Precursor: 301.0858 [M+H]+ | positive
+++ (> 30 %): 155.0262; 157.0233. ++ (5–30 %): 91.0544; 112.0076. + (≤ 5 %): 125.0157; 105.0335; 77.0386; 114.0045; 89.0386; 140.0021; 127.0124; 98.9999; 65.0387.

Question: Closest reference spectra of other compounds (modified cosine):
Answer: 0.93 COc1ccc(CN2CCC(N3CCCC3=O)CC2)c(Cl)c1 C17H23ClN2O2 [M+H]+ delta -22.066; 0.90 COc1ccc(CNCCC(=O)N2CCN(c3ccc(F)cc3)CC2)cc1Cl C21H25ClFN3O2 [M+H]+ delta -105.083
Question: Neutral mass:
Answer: 300.0778
Question: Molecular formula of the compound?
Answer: C15H13ClN4O
Question: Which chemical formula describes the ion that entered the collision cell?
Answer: C15H14ClN4O+
Question: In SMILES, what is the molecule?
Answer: c1cc(Cn2ccnc2-c2cnccn2)c(Cl)cc1OC
Question: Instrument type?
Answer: Bruker timsTOF Pro 2
Question: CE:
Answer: 20/40/60 eV combined
Question: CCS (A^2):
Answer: 164.8
